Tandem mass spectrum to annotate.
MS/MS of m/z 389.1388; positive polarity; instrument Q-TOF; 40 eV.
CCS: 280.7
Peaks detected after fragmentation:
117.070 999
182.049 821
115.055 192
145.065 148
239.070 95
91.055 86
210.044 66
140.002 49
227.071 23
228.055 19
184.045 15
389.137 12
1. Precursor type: [M+H]+
2. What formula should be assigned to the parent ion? C19H22ClN4O3+
3. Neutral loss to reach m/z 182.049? C11H13NO3
4. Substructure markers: 91.055 = benzyl/tropylium
5. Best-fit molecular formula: C19H21ClN4O3
6. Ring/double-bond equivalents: 11
7. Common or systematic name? 2-benzyl-3-{[5-chloro-2-(pyrrolidin-1-yl)pyrimidin-4-yl]formamido}propanoic acid
8. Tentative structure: O=C(NCC(Cc1ccccc1)C(=O)O)c1nc(N2CCCC2)ncc1Cl
